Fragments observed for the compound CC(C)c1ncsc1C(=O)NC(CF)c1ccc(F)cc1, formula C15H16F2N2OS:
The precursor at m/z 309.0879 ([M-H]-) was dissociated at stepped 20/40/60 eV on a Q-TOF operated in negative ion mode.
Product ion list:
**up to 5%** 82.9962
**5 to 30%** 84.0041 162.0358
**over 30%** 99.0277 126.0386 289.0816
CCS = 171.5
